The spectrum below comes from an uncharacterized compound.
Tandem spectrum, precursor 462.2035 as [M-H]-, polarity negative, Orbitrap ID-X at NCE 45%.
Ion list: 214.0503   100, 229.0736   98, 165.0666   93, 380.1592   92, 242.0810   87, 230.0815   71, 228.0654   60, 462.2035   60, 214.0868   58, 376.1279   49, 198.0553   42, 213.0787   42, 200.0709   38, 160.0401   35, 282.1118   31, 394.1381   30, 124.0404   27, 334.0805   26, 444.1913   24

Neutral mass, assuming [M-H]-: 462.2035 + 1.0073 = 463.2108 Da.
Only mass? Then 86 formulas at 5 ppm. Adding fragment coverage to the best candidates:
C26H29N3O5 +0.1 ppm, 100%
C19H29N9O3S -1.4 ppm, 90%
C21H30ClN7O3 +2.0 ppm, 100%
C20H30N7O4P +2.3 ppm, 100%
Rather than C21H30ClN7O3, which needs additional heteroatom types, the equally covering C26H29N3O5 is selected (+0.1 ppm, RDBE 14).
Observed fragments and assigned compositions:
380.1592 C21H22N3O4-, loss of C5H6O
242.0810 C14H12NO3-, loss of C12H16N2O2
229.0736 C13H11NO3-, loss of C13H17N2O2
214.0503 C12H8NO3-, loss of C14H20N2O2
165.0666 C8H9N2O2-, loss of C18H19NO3
Parts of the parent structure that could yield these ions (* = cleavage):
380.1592 *c1ccc2c(c1*)[N+]([O-])=C1C2(O)CC23NC(=O)C4(CCCN4C2=O)CC3C1(C)C
242.0810 *CC1(O)C(*)=[N+]([O-])c2c1ccc1c2C=CC(C)(C)O1
229.0736 *C1=[N+]([O-])c2c(ccc3c2C=CC(C)(C)O3)C1(*)O
Which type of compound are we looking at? Organoheterocyclic compounds > Benzopyrans > 1-benzopyrans
Organism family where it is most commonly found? Trichocomaceae
The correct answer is (-)-Notoamide U, C26H29N3O5, SMILES O=C1NC23CC4(O)C(=[N+]([O-])c5c4ccc4c5C=CC(C)(C)O4)C(C)(C)C2CC12CCCN2C3=O.
